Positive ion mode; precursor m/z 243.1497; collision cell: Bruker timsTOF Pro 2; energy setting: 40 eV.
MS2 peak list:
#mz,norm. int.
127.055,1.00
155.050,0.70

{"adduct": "[M+H]+", "formula": "C15H18N2O", "smiles": "CC(CN)N(C)C(=O)c1ccc2ccccc2c1"}
